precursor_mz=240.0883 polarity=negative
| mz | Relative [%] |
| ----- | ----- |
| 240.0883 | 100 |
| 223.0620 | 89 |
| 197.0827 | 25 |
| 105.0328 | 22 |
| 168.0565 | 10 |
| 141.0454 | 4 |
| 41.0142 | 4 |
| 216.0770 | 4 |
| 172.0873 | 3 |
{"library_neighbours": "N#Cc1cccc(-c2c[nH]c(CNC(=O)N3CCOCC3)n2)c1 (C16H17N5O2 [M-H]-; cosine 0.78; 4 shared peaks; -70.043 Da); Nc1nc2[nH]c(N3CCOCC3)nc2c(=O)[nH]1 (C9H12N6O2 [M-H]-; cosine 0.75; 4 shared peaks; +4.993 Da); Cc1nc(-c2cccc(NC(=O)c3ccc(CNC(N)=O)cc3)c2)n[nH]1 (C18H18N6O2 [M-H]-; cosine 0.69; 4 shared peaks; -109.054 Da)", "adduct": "[M-H]-", "formula": "C12H11N5O", "fragments": "223.0620 C12H7N4O-; 197.0827 C11H9N4-; 105.0328 C5H3N3-", "class": "Organoheterocyclic compounds / Pyrrolopyrimidines", "smiles": "Nc1nc(=O)c2[nH]cc(Cc3cccnc3)c2[nH]1", "instrument": "Orbitrap ID-X", "collision_energy": "merged NCE 20/30/60"}
